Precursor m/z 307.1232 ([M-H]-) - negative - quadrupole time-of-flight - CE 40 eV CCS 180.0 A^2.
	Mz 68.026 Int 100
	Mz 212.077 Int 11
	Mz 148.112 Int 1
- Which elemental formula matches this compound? C14H20N4O2S
- Note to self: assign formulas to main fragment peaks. 212.077 C10H14NO2S-; 68.026 C2H2N3-
- Which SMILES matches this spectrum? CC(C)(C)c1ccc(S(=O)(=O)NCCn2cnnc2)cc1
